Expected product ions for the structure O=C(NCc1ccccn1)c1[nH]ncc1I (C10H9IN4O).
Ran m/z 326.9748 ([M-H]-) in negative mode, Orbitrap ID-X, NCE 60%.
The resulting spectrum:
65.0138/16% C3HN2-,
126.9040/100% I-,
165.9146/37%,
192.9252/14% C3H2IN2-
